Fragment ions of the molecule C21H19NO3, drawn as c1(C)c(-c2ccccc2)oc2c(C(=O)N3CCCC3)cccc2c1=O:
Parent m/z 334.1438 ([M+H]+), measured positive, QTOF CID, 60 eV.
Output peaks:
| m/z | rel. int. |
|---|---|
| 147.0085 | 999 |
| 119.0137 | 326 |
| 91.0185 | 247 |
| 236.0823 | 35 |
| 77.0388 | 34 |
| 165.0707 | 31 |
| 178.0778 | 29 |
| 115.0548 | 25 |
| 166.0784 | 24 |
| 121.0291 | 23 |
| 237.0894 | 21 |
| 265.0851 | 20 |
Ion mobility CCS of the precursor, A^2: 179.6
